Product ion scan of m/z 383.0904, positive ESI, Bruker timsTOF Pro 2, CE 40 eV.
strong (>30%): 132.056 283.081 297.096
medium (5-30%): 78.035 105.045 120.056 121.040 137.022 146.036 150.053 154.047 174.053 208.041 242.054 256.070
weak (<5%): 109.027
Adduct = [M+H]+
Neutral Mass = 382.0824
Precursor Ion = C15H14F3N6OS+
Fragments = 297.096 C13H12F3N4O+; 283.081 C12H10F3N4O+; 132.056 C7H6N3+
Formula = C15H13F3N6OS
Rdbe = 11
Groups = tertiary amine; pyridine; pyrrolidine; trifluoromethyl
Smiles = FC(F)(F)C1(c2nc(-c3cccnc3)no2)CCN(Cc2cnns2)C1
